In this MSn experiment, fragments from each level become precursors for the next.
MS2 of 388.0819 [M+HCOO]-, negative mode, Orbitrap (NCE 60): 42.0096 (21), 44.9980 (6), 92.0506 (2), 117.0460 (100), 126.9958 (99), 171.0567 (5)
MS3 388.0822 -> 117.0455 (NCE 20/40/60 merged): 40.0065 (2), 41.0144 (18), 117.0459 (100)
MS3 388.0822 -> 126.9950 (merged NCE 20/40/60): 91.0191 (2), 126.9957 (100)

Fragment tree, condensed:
C17H15ClN5O4- -(C11H11N5O3)-> C6H4ClO-
1. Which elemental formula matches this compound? C16H14ClN5O2
2. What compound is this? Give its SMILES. n1nnc(CNC(=O)COc2ccc(Cl)cc2)n1-c1ccccc1
